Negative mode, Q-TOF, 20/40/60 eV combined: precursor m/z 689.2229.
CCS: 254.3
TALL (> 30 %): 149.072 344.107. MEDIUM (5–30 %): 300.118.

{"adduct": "[2M-H]-", "neutral_mass": "345.1147", "formula": "C17H19N3O3S", "fragments": "344.107 C17H18N3O3S-, 300.118 C16H18N3OS-, 149.072 C8H9N2O-", "smiles": "Cc1nc2c(s1)C(N(C)C(=O)c1ccc(C(=O)O)c(C)n1)CCC2"}
